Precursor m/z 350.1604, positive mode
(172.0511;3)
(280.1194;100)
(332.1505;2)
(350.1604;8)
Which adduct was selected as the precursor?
[M+H]+
Predicted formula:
C19H19N5O2
Give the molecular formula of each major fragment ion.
280.1194 C15H14N5O+
DBE:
13
Moieties:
amide, benzene ring
Deduced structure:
CC(C)C(=O)Nc1cccc(NC(=O)c2cccc(-c3ncn[nH]3)c2)c1
Instrument:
Orbitrap ID-X
Energy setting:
NCE 20
